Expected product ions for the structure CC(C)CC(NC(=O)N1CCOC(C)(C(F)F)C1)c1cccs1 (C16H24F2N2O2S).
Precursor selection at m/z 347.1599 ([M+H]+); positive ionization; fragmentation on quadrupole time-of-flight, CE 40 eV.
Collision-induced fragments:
big peaks (30-100%): 97.0111 [C5H5S+] | mid-size peaks (5-30%): 70.0287 [C3H4NO+] 152.0885 [C6H12F2NO+] 178.0681 [C10H12NS+] | small peaks (0-5%): 99.0067
Collision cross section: 176.6
